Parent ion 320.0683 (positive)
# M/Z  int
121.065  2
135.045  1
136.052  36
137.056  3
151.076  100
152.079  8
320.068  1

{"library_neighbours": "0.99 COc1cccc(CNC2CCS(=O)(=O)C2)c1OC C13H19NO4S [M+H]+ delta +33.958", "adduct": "[M+H]+", "formula": "C12H12F3N3O2S", "precursor_ion": "C12H13F3N3O2S+", "name": "N-[(2,3-dimethoxyphenyl)methyl]-5-(trifluoromethyl)-1,3,4-thiadiazol-2-amine", "smiles": "c1(C(F)(F)F)nnc(NCc2cccc(OC)c2OC)s1", "instrument": "Bruker timsTOF Pro 2", "collision_energy": "20 eV", "ccs": "165.9"}
